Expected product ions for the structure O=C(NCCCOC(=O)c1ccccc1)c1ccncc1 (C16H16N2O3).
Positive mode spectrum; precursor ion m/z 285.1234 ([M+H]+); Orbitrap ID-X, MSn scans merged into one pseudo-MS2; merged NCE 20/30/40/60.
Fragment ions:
DOMINANT, > 30 %: [51.0229 / 78.0337 / 95.0490 / 105.0333 / 106.0286 / 163.0864 / 285.1231]
INTERMEDIATE, 5–30 %: [77.0384]
